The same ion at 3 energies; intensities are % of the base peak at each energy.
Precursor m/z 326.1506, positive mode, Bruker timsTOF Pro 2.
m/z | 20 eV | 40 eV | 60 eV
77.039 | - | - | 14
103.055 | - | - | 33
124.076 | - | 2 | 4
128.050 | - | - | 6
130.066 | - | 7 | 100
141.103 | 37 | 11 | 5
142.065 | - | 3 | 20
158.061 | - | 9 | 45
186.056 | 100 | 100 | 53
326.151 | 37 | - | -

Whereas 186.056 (C11H8NO2+) is the most intense fragment under gentle conditions, 130.066 (C9H8N+) prevails under harsh ones.
1. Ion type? [M+H]+
2. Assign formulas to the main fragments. 186.056 C11H8NO2+, 158.061 C10H8NO+, 142.065 C10H8N+, 141.103 C7H13N2O+, 130.066 C9H8N+, 77.039 C6H5+
3. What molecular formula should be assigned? C18H19N3O3
4. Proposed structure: Cc1cccc2c(O)c(C(=O)N3CCCC4C(=O)NCC43)cnc12
